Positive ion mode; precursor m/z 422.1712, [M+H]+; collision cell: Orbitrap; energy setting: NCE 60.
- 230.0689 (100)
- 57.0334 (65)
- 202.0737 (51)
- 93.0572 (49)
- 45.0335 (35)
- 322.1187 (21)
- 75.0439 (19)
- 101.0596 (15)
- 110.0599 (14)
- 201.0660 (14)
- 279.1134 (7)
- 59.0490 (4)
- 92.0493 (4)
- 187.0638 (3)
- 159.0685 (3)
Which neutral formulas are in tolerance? C23H23N3O5 (+0.4 ppm), C11H30Cl2N9O2P (+0.5 ppm), C16H28F5N3S2 (-1.3 ppm), C22H28ClNO5 (-4.0 ppm); 73 CHNOPSFCl formulas within 5 ppm. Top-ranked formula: C23H23N3O5. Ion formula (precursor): C23H24N3O5+. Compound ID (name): GPR84 antagonist 8. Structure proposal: O=c1nc(OCC2COCCO2)cc2n1CCc1cc(OCc3ccccn3)ccc1-2.
